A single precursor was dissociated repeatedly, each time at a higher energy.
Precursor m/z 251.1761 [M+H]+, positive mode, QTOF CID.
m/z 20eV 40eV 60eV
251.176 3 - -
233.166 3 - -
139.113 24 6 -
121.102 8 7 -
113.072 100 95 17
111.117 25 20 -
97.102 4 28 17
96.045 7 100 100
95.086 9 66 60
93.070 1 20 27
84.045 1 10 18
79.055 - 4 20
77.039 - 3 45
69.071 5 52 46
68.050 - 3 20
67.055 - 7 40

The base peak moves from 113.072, C5H9N2O+, at the lowest energy to 96.045, C5H6NO+, at the highest.
Major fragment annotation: 139.113 C9H15O+, 113.072 C5H9N2O+, 111.117 C8H15+, 97.102 C7H13+, 96.045 C5H6NO+, 95.086 C7H11+, 93.070 C7H9+, 84.045 C4H6NO+. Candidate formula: C14H22N2O2. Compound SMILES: Cc1conc1CNC(=O)CC1CCCCC1C.
